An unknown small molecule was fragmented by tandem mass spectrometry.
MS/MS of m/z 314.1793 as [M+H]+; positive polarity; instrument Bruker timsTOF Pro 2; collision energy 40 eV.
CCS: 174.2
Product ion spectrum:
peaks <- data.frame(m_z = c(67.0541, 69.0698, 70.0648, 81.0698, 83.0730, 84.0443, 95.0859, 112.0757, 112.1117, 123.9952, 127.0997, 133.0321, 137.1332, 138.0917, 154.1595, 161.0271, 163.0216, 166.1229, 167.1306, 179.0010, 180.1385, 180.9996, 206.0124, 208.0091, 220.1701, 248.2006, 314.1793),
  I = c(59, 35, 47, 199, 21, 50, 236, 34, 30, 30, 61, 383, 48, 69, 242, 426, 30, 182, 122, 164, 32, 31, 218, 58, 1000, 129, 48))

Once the [M+H]+ adduct is accounted for, M = 314.1793 - 1.0073 = 313.1720 Da.
10 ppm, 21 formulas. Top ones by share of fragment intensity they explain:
C14H21F2N5O +1.9 ppm, 83%
C16H27NO3S +2.7 ppm, 87%
C14H24FN5S -5.2 ppm, 75%
C17H20FN5 +5.6 ppm, 82%
Annotation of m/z 248.2006 as C16H26NO+ requires C16H27NO3S; C14H21F2N5O cannot supply it.
Going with C16H27NO3S here - most fragments fit it, +2.7 ppm off, RDBE 4.
Interpreting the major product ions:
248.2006 C16H26NO+, loss of H2O2S
220.1701 C14H22NO+, loss of C2H6O2S
167.1306 C10H17NO+, loss of C6H11O2S
166.1229 C10H16NO+, loss of C6H12O2S
161.0271 C6H9O3S+, loss of C10H19N
154.1595 C10H20N+, loss of C6H8O3S
133.0321 C5H9O2S+, loss of C11H19NO
95.0859 C7H11+, loss of C9H17NO3S
81.0698 C6H9+, loss of C10H19NO3S
The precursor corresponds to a C16H27NO3S species with structure C1CCCCC1C1CCCN1C(=O)CC1CCS(=O)(=O)C1.
